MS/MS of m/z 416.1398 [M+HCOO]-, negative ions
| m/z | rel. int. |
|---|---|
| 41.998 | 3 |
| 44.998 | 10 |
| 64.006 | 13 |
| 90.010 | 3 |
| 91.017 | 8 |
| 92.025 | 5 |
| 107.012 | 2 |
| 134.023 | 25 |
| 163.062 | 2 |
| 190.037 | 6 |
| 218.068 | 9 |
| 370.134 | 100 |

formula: C18H21N5O2S
diagnostic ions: 41.998 = cyanate
smiles: CCOc1nccn2c(CNC(=O)C3(c4cccs4)CCCC3)nnc12
instrument: Orbitrap ID-X, MSn scans merged into one pseudo-MS2
collision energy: merged NCE 15/20/40/60
